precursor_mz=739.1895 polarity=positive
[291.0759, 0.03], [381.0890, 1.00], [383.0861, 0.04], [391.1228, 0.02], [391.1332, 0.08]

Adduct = [2M+Na]+
Neutral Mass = 358.0987
Formula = C18H18N2O4S
Instrument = Bruker timsTOF Pro 2
Collision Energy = 20/40/60 eV combined
